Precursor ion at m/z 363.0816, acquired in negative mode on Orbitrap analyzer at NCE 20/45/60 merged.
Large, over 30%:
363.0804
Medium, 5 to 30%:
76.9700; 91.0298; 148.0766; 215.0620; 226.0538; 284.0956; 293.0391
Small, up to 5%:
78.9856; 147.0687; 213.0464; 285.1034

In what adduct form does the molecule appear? [M-H]-. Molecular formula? C17H17FN2O4S. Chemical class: Benzoxazinones. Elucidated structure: CC1(C)Oc2cc(NS(C)(=O)=O)ccc2N(c2ccc(F)cc2)C1=O.
